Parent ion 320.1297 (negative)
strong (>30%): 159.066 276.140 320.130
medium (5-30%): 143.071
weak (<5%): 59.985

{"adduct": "[M-H]-", "neutral_mass": "321.1376", "formula": "C17H20FNO4", "neutral_losses": "CO2 (carbon dioxide) to 276.140", "rdbe": "8", "smiles": "CC1(C(=O)N2CCc3cc(F)c(C(=O)O)cc3C2)CCCOC1", "instrument": "Orbitrap ID-X", "collision_energy": "NCE 15%"}
